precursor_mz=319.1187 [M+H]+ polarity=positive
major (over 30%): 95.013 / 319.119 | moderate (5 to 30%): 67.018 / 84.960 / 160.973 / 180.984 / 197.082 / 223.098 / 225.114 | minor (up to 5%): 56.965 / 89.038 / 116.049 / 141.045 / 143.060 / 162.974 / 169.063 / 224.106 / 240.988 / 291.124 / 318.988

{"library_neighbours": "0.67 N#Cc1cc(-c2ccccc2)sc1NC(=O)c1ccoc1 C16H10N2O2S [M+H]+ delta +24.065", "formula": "C18H14N4O2", "groups": "amide; nitrile; benzene ring; furan; imidazole", "smiles": "N#Cc1cccc(-c2cn3c(n2)N(C(=O)c2ccoc2)CCC3)c1", "name": "3-[8-(FURAN-3-CARBONYL)-5H,6H,7H,8H-IMIDAZO[1,2-A]PYRIMIDIN-2-YL]BENZONITRILE", "instrument": "Orbitrap ID-X, MSn scans merged into one pseudo-MS2", "collision_energy": "merged NCE 20/40/45/60"}
